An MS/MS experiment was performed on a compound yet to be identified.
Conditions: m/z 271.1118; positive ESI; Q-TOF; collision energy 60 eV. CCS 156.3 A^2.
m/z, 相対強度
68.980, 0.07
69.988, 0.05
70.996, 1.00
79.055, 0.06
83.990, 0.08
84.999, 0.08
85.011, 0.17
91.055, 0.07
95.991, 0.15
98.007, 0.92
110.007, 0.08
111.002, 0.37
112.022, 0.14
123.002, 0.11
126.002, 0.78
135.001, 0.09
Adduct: [M+H]+
Formula: C12H18N2O3S
Groups: amide, methoxy, morpholine, thiazole
Smiles: COCc1ncsc1C(=O)N1CCOCC1(C)C
